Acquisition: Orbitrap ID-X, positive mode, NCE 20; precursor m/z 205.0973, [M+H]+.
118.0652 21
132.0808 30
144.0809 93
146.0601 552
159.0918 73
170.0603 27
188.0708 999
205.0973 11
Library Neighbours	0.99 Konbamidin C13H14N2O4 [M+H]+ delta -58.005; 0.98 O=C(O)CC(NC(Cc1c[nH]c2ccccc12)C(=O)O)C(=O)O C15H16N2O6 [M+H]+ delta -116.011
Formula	C11H12N2O2
Fragments	188.0708 C11H10NO2+; 159.0918 C10H11N2+; 144.0809 C10H10N+
Neutral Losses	H3N (ammonia) to 188.0708; CH2O2 (formic acid (or H2O + CO)) to 159.0918
Class	Indolyl carboxylic acids and derivatives
Name	D-Tryptophan
Smiles	c12ccccc1[nH]cc2CC(N)C(=O)O
Reported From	Atractylodes lancea, Solanum lycopersicum, Caenorhabditis elegans, Pisum sativum, among others
